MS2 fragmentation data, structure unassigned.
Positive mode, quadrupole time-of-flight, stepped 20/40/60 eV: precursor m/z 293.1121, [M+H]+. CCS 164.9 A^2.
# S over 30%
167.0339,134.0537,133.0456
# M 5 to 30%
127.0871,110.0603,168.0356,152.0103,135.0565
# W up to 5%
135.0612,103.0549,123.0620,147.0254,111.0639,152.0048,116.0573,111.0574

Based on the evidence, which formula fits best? C15H17FN2OS. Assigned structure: Cc1noc(C)c1CNC1CCSc2c(F)cccc21. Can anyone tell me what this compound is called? N-[(3,5-dimethyl-1,2-oxazol-4-yl)methyl]-8-fluoro-3,4-dihydro-2H-1-benzothiopyran-4-amine.
